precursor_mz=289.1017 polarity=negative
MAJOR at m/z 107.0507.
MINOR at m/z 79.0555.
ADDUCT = [M-H]-
NEUTRAL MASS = 290.1089
FORMULA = C15H18N2O2S
PRECURSOR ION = C15H17N2O2S-
SMILES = CC(C)(NC(=O)Cc1cccc(O)c1)c1ncc(C)s1
INSTRUMENT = Bruker timsTOF Pro 2
COLLISION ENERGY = 40 eV
CCS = 172.2
